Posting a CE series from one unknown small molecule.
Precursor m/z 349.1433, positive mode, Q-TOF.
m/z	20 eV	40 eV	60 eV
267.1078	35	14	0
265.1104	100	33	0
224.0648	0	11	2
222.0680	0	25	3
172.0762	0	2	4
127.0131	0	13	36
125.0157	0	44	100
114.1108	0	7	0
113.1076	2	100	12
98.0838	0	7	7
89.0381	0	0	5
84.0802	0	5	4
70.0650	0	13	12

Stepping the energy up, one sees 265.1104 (C14H18ClN2O+) lose its lead to 125.0157 (C7H6Cl+).
Q: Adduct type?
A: [M+H]+
Q: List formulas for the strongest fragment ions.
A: 265.1104 C14H18ClN2O+, 222.0680 C12H13ClNO+, 125.0157 C7H6Cl+, 113.1076 C6H13N2+, 70.0650 C4H8N+
Q: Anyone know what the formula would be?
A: C17H21ClN4O2
Q: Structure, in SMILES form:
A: C(C(=O)N1CCN(C(C)c2nc(C)no2)CC1)c1ccccc1Cl
